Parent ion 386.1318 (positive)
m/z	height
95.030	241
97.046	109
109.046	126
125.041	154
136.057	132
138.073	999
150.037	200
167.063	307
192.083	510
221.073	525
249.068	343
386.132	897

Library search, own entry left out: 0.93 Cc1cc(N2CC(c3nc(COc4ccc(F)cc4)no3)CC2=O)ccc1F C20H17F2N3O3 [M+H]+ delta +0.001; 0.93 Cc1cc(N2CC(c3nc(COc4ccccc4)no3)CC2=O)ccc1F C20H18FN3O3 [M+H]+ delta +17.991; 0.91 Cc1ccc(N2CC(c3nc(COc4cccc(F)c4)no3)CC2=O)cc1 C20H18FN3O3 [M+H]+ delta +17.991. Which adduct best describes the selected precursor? [M+H]+. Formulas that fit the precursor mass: C22H21ClFNO2 (+0.1 ppm), C20H17F2N3O3 (+1.9 ppm), C26H15N3O (+7.8 ppm), C12H24F4NO6P (-8.3 ppm), C19H25ClFNO2S (-8.7 ppm); 124 CHNOPSFCl formulas within 10 ppm. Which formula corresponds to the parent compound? C20H17F2N3O3. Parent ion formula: C20H18F2N3O3+. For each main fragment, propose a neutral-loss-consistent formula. 249.068 C12H10FN2O3+. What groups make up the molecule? lactam, benzene ring, aryl fluoride. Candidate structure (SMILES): Cc1cc(N2CC(c3nc(COc4cccc(F)c4)no3)CC2=O)ccc1F. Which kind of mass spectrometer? Bruker timsTOF Pro 2. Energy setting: stepped 20/40/60 eV. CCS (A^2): 182.3.
